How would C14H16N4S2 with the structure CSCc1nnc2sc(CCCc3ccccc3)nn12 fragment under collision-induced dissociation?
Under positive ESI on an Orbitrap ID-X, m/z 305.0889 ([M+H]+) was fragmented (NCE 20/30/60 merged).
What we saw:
strong (>30%): 83.9899 257.0856 [C13H13N4S+] 305.0889 [C14H17N4S2+]
medium (5-30%): 56.9792 129.0696 232.0904
weak (<5%): 91.0539 [C7H7+] 258.0935 [C13H14N4S+]
